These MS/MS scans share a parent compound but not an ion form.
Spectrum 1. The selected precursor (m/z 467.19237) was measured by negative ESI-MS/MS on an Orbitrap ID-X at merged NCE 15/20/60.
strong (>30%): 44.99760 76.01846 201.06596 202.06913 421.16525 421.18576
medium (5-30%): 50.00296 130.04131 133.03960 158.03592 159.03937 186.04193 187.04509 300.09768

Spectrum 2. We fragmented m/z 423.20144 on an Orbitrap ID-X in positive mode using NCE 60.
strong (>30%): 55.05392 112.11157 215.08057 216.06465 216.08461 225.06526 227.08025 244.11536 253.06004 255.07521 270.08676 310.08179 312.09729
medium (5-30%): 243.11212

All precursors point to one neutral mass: 422.1942 from 467.19237 as [M+HCOO]-; 422.1942 from 423.20144 as [M+H]+.
formula: C23H26N4O4
fragments: from the [M+H]+ precursor, 310.08179 C16H12N3O4+, 270.08676 C14H12N3O3+, 253.06004 C14H9N2O3+, 112.11157 C7H14N+, 55.05392 C4H7+
smiles: c1(-n2c(=O)n(C)c(=O)c3cc(C(=O)NC4CCCCCC4)cnc32)ccc(OC)cc1
name: N-CYCLOHEPTYL-1-(4-METHOXYPHENYL)-3-METHYL-2,4-DIOXO-1H,2H,3H,4H-PYRIDO[2,3-D]PYRIMIDINE-6-CARBOXAMIDE
